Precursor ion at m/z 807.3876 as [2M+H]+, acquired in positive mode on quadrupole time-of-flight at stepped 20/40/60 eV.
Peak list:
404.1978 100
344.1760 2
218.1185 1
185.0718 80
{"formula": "C24H25N3O3", "fragments": "404.1978 C24H26N3O3+, 185.0718 C11H9N2O+", "smiles": "COC(=O)C1(c2ccccc2)CCN(C(=O)c2cn(-c3ccccc3)nc2C)CC1"}
